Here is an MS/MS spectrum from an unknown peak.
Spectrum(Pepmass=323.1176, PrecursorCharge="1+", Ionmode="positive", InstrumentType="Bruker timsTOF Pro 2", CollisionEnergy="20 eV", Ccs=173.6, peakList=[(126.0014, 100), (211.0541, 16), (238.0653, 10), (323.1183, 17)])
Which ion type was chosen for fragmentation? [M+H]+
Neutral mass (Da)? 322.1100
What's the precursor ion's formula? C14H19N4O3S+
Fragment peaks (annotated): 211.0541 C9H11N2O2S+; 126.0014 C5H4NOS+
From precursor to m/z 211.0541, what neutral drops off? C5H8N2O
Neutral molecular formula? C14H18N4O3S
In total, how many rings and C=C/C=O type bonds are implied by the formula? 8
What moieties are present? amide; morpholine; thiazole
Tentative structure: Cc1ncsc1C(=O)N1CCOCC1c1nnc(C(C)C)o1
